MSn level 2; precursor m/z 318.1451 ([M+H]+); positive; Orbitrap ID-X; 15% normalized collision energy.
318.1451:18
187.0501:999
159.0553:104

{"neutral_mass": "317.1376", "candidate_formulas": "C16H19N3O4 (+0.8 ppm), C14H21F2N3OS (+1.5 ppm), C10H25Cl2N5O2 (-2.2 ppm), C9H16F5N7 (-2.9 ppm), C13H26ClF2NOS (-4.2 ppm); 21 CHNOPSFCl formulas within 5 ppm", "formula": "C16H19N3O4", "fragments": "187.0501 C10H7N2O2+, 159.0553 C9H7N2O+", "smiles": "CC(C)CC(NC(=O)Cn1ncc2ccccc2c1=O)C(=O)O"}
